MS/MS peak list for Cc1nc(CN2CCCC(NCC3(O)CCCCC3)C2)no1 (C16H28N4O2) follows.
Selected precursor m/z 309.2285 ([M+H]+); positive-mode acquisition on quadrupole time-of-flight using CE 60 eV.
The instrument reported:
strong (>30%): 96.0812 [C6H10N+]
medium (5-30%): 138.1031 [C7H12N3+] 109.0766 [C6H9N2+] 94.0653 [C6H8N+] 84.0807 [C5H10N+] 82.0648 [C5H8N+] 81.0571 [C5H7N+] 80.0493 [C5H6N+] 68.0497 [C4H6N+]
weak (<5%): 139.0867 [C7H11N2O+] 111.0919 [C6H11N2+] 97.0400 [C4H5N2O+] 84.0557 [C3H6N3+] 79.0543 [C6H7+] 70.0650 [C4H8N+]
Collision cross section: 174.0
